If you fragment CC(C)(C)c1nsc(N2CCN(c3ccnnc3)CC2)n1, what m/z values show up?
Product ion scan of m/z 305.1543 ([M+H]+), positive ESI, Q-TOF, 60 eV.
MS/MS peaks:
high (above 30% of base peak): [81.0453	94.0532	95.0596	108.0561	122.0717	190.1094]
mid (5-30%): [68.0501	74.0065	78.0343	80.0378	93.0454	100.0217	105.0453	120.0560	127.0328]
low (below 5%): [69.0459	86.0067	121.0522	121.0631	134.0716]
Collision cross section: 179.8
